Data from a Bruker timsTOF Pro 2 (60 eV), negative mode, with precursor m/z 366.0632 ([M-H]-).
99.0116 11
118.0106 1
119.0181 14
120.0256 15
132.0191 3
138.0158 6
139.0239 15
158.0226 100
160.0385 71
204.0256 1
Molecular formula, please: C14H16F3NO5S
Assigned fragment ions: 160.0385 C7H5F3N-, 158.0226 C7H3F3N-, 119.0181 C4H7O2S-
Structure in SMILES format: O=S(=O)(CCC1CCCO1)Nc1cc(C(=O)O)cc(C(F)(F)F)c1
Proper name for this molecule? 3-[2-(oxolan-2-yl)ethanesulfonamido]-5-(trifluoromethyl)benzoic acid
